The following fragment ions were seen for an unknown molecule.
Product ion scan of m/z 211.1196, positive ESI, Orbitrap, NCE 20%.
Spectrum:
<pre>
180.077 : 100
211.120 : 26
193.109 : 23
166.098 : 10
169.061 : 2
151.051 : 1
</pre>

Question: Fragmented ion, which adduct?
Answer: [M+H]+
Question: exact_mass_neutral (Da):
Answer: 210.1117
Question: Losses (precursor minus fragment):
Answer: H2O (water) to 193.109; CH5N (methylamine) to 180.077
Question: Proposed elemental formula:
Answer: C9H14N4O2
Question: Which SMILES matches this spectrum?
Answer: O=C(NC)c1ncn(CC)c1C(=O)NC
Question: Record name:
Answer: Etimizol
